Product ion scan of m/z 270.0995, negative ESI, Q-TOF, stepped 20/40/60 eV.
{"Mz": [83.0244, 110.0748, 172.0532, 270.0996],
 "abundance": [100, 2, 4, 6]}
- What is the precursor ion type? [M-H]-
- Candidate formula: C13H13N5O2
- Peak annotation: 172.0532 C9H6N3O-; 83.0244 C3H3N2O-
- Detected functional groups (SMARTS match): amide, benzene ring, imidazole
- Proposed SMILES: Cc1nc(CN(C)C(=O)c2ccc3[nH]cnc3c2)no1
- Structure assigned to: N-methyl-N-[(5-methyl-1,2,4-oxadiazol-3-yl)methyl]-1H-1,3-benzodiazole-5-carboxamide
